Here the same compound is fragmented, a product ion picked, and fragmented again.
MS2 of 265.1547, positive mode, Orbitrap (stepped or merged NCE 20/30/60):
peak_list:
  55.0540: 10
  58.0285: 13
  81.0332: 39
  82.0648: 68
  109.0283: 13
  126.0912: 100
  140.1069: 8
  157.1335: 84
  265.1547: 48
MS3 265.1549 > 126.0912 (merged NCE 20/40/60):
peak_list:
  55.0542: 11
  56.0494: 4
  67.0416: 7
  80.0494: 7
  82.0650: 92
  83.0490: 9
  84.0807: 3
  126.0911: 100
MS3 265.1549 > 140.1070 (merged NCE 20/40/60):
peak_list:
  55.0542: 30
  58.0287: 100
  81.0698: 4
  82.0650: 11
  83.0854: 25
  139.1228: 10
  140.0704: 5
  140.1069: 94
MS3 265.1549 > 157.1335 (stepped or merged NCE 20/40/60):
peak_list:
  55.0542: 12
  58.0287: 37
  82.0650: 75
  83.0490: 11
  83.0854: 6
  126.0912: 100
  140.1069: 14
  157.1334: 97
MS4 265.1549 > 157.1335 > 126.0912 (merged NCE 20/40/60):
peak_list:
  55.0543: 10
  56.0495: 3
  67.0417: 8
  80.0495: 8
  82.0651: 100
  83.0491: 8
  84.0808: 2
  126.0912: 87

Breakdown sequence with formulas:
C14H21N2O3+ -(C7H9NO2)-> C7H12NO+
C14H21N2O3+ -(C6H7NO2)-> C8H14NO+
C14H21N2O3+ -(C6H4O2)-> C8H17N2O+ -(CH5N)-> C7H12NO+
- What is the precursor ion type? [M+H]+
- What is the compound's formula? C14H20N2O3
- Structure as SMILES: CNC(=O)CC1CCN(C(=O)Cc2ccoc2)CC1
